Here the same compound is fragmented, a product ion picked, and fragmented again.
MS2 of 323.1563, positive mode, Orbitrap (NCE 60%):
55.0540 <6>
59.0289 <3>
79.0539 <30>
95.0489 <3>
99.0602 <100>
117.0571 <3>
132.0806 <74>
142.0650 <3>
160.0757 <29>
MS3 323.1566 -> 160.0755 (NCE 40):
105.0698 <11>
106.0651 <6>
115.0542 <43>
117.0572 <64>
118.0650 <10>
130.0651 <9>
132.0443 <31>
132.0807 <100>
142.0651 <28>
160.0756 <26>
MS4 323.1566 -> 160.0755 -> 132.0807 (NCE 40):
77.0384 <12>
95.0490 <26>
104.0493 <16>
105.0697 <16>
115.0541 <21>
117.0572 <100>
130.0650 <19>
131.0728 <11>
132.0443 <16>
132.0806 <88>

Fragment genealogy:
C17H21F2N2O2+ -(C7H11F2NO)-> C10H10NO+ -(CO)-> C9H10N+
{"adduct": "[M+H]+", "formula": "C17H20F2N2O2", "smiles": "NC(=O)C1Cc2ccccc2N(C(=O)C2CCCC(F)(F)C2)C1"}
